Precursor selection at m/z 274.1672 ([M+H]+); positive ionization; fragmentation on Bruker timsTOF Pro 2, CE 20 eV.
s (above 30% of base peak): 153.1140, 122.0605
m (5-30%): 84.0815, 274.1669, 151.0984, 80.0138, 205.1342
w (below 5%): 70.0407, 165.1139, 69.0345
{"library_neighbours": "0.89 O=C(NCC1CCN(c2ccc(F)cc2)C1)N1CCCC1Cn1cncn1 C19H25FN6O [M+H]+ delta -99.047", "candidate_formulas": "C12H24N3O2P (-2.5 ppm), C14H19N5O (+3.5 ppm), C8H21F2N5O3 (-4.8 ppm); 10 CHNOPSFCl formulas within 10 ppm", "formula": "C14H19N5O", "diagnostic_ions": "84.0815 = tetrahydropyridinium (piperidine type)", "rdbe": "8", "name": "1-[(5-cyclopropyl-1,2-oxazol-4-yl)methyl]-2-(1H-1,2,4-triazol-3-yl)piperidine", "smiles": "c1(C2CC2)oncc1CN1CCCCC1c1nc[nH]n1"}
